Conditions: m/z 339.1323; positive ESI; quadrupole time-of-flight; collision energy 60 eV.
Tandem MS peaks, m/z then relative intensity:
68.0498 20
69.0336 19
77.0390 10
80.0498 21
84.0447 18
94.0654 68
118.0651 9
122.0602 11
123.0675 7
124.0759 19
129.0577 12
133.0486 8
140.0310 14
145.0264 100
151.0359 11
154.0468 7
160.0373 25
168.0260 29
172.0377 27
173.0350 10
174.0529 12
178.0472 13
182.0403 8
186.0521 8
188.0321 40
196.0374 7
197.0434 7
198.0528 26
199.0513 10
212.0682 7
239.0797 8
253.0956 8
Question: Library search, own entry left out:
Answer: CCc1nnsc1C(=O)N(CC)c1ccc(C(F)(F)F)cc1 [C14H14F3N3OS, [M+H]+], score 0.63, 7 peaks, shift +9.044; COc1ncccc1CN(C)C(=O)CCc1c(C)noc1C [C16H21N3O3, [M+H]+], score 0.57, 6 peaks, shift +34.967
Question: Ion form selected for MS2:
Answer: [M+H]+
Question: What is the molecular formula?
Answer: C17H17F3N2O2
Question: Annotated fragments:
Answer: 198.0528 C10H7F3N+; 188.0321 C8H5F3NO+; 172.0377 C8H5F3N+; 168.0260 C8H4F2NO+; 160.0373 C7H5F3N+; 145.0264 C7H4F3+; 94.0654 C6H8N+; 80.0498 C5H6N+
Question: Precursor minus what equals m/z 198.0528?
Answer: C7H11NO2
Question: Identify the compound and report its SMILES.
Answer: CCN(C(=O)c1oc(C2CC2)nc1C)c1ccc(C(F)(F)F)cc1
